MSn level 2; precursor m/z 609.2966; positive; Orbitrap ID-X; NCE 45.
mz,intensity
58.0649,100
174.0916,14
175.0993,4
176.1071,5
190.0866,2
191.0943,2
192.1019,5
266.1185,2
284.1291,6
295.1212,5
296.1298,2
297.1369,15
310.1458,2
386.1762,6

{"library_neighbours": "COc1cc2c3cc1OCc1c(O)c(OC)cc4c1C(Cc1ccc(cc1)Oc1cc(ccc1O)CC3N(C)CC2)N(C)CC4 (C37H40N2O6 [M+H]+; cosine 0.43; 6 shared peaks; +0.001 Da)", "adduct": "[M]+", "formula": "C37H41N2O6+", "fragments": "58.0649 C3H8N+", "smiles": "COc1cc2c3cc1Oc1cc(ccc1O)CC1c4c(cc(OC)c(O)c4Oc4ccc(cc4)CC3N(C)CC2)CC[N+]1(C)C", "name": "tubocurarine chloride"}
